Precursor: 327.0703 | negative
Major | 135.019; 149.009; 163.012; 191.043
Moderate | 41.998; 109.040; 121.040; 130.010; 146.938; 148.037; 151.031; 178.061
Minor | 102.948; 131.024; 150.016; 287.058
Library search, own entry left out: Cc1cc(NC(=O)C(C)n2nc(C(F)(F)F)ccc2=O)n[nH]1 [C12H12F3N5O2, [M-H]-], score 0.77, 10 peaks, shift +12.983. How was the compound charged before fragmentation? [M-H]-. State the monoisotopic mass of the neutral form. 328.0783. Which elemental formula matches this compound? C13H11F3N4O3. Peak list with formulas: 135.019 C6H3N2O2-; 121.040 C6H5N2O-; 109.040 C5H5N2O-. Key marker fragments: 41.998 = cyanate. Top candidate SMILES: CC(C(=O)Nc1ncccc1O)n1nc(C(F)(F)F)ccc1=O. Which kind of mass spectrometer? Orbitrap ID-X. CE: 30% (normalized).
